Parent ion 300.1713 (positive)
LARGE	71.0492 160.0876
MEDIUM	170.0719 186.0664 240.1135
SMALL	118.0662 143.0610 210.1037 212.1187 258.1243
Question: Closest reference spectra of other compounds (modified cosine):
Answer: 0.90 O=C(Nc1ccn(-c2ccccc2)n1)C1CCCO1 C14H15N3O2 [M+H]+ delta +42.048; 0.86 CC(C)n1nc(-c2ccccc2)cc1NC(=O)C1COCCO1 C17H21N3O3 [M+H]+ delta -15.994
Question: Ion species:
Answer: [M+H]+
Question: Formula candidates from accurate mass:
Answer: C17H21N3O2 (+2.2 ppm), C15H26NO3P (-3.4 ppm), C16H26ClNO2 (-4.0 ppm), C12H22ClN7 (+5.0 ppm); 22 CHNOPSFCl formulas within 10 ppm
Question: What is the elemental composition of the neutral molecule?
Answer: C17H21N3O2
Question: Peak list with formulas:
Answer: 240.1135 C14H14N3O+; 186.0664 C10H8N3O+; 170.0719 C10H8N3+; 160.0876 C9H10N3+; 71.0492 C4H7O+
Question: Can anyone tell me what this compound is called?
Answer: N-[3-phenyl-1-(propan-2-yl)-1H-pyrazol-5-yl]oxolane-2-carboxamide
Question: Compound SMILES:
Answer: CC(C)n1nc(-c2ccccc2)cc1NC(=O)C1CCCO1
Question: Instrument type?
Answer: Bruker timsTOF Pro 2
Question: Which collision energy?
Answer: 40 eV
Question: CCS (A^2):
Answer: 176.4
